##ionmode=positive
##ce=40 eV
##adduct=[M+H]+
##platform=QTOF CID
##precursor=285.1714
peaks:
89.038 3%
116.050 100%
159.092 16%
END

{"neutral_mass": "284.1637", "formula": "C16H20N4O", "fragments": "159.092 C10H11N2+; 116.050 C8H6N+; 89.038 C7H5+", "smiles": "CN(Cc1cccc(C#N)c1)Cc1nnc(C(C)(C)C)o1"}
